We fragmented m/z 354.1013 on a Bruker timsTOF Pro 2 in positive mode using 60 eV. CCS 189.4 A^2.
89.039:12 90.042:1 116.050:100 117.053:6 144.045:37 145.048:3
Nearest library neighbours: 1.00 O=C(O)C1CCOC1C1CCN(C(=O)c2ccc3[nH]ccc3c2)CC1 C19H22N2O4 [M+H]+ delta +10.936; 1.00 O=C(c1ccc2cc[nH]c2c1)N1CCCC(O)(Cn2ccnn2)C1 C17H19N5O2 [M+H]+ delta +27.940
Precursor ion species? [M+H]+
Exact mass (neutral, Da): 353.0931
Write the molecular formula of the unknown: C19H16ClN3O2
Which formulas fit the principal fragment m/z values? 144.045 C9H6NO+, 116.050 C8H6N+, 89.039 C7H5+
Putative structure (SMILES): c1cc2ccc(C(=O)NC3CCN(c4cccc(Cl)c4)C3=O)cc2[nH]1
